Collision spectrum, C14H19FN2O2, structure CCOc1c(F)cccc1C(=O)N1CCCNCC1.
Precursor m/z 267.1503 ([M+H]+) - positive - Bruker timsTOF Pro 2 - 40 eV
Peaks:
strong (>30%): 139.020 [C7H4FO2+]
medium (5-30%): 139.056 [C8H8FO+] 111.025 [C6H4FO+] 83.030 [C5H4F+] 149.040 [C9H6FO+]
weak (<5%): 91.055 167.051 [C9H8FO2+] 109.045 [C7H6F+] 111.061 [C7H8F+]
